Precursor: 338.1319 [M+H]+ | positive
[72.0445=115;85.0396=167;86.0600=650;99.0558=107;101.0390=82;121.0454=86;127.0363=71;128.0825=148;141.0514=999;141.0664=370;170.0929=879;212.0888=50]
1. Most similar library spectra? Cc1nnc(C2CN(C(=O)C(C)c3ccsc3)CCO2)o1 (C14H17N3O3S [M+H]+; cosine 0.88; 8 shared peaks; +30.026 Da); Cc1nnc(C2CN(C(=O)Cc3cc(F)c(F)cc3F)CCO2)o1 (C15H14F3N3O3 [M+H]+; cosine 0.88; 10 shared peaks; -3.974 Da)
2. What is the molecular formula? C16H17F2N3O3
3. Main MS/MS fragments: 170.0929 C7H12N3O2+; 141.0514 C8H7F2+; 86.0600 C4H8NO+
4. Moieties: amide, benzene ring, morpholine, aryl fluoride
5. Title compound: 3-(2,3-difluorophenyl)-1-[2-(5-methyl-1,3,4-oxadiazol-2-yl)morpholin-4-yl]propan-1-one
6. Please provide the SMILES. C(Cc1cccc(F)c1F)C(=O)N1CCOC(c2nnc(C)o2)C1
7. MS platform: Bruker timsTOF Pro 2
8. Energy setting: 40 eV
9. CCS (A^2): 162.9
